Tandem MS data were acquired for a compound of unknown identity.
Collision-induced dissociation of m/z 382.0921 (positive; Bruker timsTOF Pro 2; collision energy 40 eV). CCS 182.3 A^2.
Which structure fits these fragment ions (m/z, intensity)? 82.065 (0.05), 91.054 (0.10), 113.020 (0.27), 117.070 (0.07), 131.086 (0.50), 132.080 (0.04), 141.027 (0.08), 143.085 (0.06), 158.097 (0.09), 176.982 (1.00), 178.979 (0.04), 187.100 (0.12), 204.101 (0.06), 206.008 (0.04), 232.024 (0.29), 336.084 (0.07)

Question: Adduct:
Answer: [M+H]+
Question: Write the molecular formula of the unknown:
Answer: C18H17F2NO4S
Question: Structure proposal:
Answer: O=C(O)C1(c2ccccc2)CCN(S(=O)(=O)c2ccc(F)c(F)c2)CC1
